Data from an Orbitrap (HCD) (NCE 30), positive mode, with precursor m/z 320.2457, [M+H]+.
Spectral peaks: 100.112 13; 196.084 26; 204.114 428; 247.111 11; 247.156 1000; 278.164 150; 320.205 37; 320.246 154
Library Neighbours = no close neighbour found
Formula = C17H29N5O
Precursor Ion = C17H30N5O+
Smiles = CCN(CC)CCNC(=O)c1ccc(N2CCN(C)CC2)nc1
